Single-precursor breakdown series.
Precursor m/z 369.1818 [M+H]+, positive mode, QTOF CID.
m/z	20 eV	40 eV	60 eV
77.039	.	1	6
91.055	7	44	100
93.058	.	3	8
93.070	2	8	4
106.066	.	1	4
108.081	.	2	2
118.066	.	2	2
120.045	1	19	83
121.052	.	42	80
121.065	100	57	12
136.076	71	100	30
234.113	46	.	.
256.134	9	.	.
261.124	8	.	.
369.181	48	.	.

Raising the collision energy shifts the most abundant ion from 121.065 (C8H9O+) to 91.055 (C7H7+).
FRAGMENTS	234.113 C13H16NO3+, 136.076 C8H10NO+, 121.065 C8H9O+, 121.052 C7H7NO+, 120.045 C7H6NO+, 91.055 C7H7+
FORMULA	C21H24N2O4
NAME	1-(2-methoxyphenyl)-N-[(2-methoxyphenyl)methyl]-N-methyl-5-oxopyrrolidine-3-carboxamide
SMILES	COc1ccccc1CN(C)C(=O)C1CC(=O)N(c2ccccc2OC)C1
